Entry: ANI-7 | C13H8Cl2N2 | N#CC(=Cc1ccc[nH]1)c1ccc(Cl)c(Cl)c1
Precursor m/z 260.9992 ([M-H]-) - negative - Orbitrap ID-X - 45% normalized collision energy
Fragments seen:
mz,relative abundance,ion
189.045,1.00,C13H5N2-
198.011,0.05,C12H5ClN-
225.022,0.10,C13H6ClN2-
233.987,0.92,C12H6Cl2N-
260.998,0.18,C13H7Cl2N2-
